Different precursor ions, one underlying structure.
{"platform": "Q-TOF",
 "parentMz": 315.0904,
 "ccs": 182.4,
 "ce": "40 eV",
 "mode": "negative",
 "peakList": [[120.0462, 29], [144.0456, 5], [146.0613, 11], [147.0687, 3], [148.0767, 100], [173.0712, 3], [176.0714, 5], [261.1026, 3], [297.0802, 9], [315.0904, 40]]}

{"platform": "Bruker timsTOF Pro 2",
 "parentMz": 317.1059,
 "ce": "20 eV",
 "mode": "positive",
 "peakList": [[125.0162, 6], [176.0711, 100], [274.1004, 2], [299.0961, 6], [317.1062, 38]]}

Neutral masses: 316.0977 from 315.0904 as [M-H]-, 316.0986 from 317.1059 as [M+H]+.
Formula	C17H17ClN2O2
Fragments	from the [M-H]- precursor, 297.0802 C17H14ClN2O-; 176.0714 C10H10NO2-; 148.0767 C9H10NO-; 146.0613 C9H8NO-; 120.0462 C7H6NO-
Smiles	c1(C(=O)NCc2cccc(Cl)c2)cc2c([nH]c1=O)CCCC2
